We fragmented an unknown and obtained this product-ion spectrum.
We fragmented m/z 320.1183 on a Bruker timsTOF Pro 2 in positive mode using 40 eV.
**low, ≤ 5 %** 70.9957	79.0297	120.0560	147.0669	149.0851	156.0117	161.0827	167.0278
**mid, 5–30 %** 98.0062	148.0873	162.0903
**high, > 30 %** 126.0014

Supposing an [M+H]+ ion, M works out to 320.1183 - 1.0073 = 319.1110 Da.
Accurate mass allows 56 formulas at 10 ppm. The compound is C14H17N5O2S (+2.3 ppm, 9 rings plus double bonds).
The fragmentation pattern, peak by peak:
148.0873 C8H10N3+, loss of C6H8N2O2S
126.0014 C5H4NOS+, loss of C9H14N4O
98.0062 C4H4NS+, loss of C10H14N4O2
Parts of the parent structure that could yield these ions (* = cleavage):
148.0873 *CCN(CC*)c1cnccn1
126.0014 *c1scnc1COC
98.0062 *Cc1ncsc1*
Formula C14H17N5O2S - structure COCc1ncsc1C(=O)N1CCN(c2cnccn2)CC1.
